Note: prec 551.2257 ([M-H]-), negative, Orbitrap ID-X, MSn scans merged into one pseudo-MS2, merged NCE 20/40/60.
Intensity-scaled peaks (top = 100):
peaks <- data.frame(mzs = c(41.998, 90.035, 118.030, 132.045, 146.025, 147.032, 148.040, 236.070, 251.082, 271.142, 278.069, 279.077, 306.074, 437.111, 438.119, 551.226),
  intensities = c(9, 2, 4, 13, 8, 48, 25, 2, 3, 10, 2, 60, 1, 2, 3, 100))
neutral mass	552.2348
candidate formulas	C19H42ClN4O10P (+0.5 ppm), C20H37F4N4O7P (-1.1 ppm), C30H31F3N4O3 (-3.3 ppm), C23H34ClFN10OS (+3.5 ppm); 218 CHNOPSFCl formulas within 5 ppm
formula	C30H31F3N4O3
fragments	279.077 C16H11N2O3-; 148.040 C8H6NO2-; 132.045 C8H6NO-
class	Benzenoids > Benzene and substituted derivatives > Anilides
groups	amide; lactam; tertiary amine; benzene ring; piperazine; trifluoromethyl
smiles	CCN1CCN(Cc2ccc(C(=O)Nc3ccc(C)c(Oc4ccc5c(c4)CC(=O)N5)c3)cc2C(F)(F)F)CC1
name	DDR1-IN-1
